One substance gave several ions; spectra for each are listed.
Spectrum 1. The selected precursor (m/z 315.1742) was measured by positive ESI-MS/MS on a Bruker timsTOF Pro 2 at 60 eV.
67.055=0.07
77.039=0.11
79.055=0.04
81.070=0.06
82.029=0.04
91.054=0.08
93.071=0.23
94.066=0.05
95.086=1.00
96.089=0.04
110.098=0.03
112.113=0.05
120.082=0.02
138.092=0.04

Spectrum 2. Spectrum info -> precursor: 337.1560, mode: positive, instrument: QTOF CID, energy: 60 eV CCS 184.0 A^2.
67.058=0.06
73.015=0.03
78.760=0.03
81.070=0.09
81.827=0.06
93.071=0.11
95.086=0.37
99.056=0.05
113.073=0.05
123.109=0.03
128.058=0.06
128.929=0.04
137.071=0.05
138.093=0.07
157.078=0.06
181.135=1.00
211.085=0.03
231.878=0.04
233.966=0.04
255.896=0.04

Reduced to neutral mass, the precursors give 314.1669 from 315.1742 as [M+H]+; 314.1668 from 337.1560 as [M+Na]+.
1. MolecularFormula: C15H26N2O3S
2. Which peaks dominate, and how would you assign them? from the [M+H]+ precursor, 95.086 C7H11+, 93.071 C7H9+, 91.054 C7H7+, 77.039 C6H5+, 67.055 C5H7+
3. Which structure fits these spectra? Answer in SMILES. O=C(NCCS(=O)(=O)CC1CCC1)N1CC2CCCC2C1
